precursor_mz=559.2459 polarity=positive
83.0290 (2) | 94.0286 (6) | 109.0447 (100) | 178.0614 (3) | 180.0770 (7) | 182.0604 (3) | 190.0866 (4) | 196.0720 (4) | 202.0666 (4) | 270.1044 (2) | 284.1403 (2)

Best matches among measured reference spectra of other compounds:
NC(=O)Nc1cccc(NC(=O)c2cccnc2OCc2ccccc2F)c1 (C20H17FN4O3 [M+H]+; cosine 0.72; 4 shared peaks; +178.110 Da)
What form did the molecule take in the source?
[M+H]+
Which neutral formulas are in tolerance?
C21H41F2N6O3PS2 (-0.2 ppm), C30H31FN6O4 (-0.8 ppm), C27H40FO9P (-1.4 ppm), C21H38Cl2F2N8O3 (-4.6 ppm); 228 CHNOPSFCl formulas within 5 ppm
Which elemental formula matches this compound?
C30H31FN6O4
Precursor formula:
C30H32FN6O4+
Resolved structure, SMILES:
COc1c(C)cc(NC(=O)c2nn(Cc3ccc(F)cc3)c3c2CN(C(=O)c2ccc[nH]2)CC3(C)C(N)=O)cc1C
Instrument:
Orbitrap ID-X
Collision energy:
NCE 60%
